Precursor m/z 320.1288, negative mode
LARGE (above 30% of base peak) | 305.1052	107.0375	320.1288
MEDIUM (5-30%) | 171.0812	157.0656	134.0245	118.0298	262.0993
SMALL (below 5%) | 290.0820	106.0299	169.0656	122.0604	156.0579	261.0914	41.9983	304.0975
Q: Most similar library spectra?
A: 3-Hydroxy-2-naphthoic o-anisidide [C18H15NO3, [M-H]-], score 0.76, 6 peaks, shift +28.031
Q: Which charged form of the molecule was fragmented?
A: [M-H]-
Q: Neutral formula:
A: C20H19NO3
Q: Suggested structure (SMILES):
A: CCc1oc(-c2ccccc2)cc1C(=O)Nc1ccc(OC)cc1
Q: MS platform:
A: Orbitrap ID-X, MSn scans merged into one pseudo-MS2
Q: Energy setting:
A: merged NCE 20/30/40/60
